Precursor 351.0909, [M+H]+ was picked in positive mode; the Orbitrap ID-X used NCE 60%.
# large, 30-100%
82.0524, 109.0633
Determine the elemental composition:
C18H14N4O2S
Precursor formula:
C18H15N4O2S+
Annotate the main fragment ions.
109.0633 C5H7N3+
Which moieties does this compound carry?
nitrile, sulfonamide, benzene ring, pyridine
Deduced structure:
N#Cc1ccc(-c2ccc(S(=O)(=O)Nc3cccc(N)n3)cc2)cc1
